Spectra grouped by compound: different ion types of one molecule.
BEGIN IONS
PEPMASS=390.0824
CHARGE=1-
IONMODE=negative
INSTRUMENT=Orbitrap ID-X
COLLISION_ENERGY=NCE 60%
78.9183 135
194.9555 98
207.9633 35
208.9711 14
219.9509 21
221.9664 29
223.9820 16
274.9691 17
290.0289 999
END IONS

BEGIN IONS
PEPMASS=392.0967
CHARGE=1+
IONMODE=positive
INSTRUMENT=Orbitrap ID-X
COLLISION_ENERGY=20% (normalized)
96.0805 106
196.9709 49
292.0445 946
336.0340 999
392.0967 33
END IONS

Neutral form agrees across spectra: 391.0897 from 390.0824 as [M-H]-, 391.0894 from 392.0967 as [M+H]+.
Molecular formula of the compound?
C18H22BrN3O2
Exercise: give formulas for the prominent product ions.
from the [M+H]+ precursor, 336.0340 C14H15BrN3O2+, 292.0445 C13H15BrN3+, 196.9709 C7H6BrN2+, 96.0805 C6H10N+
Inferred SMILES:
c1c(Br)ccc2nc(C3C4CCC(C4)N3C(=O)OC(C)(C)C)[nH]c12
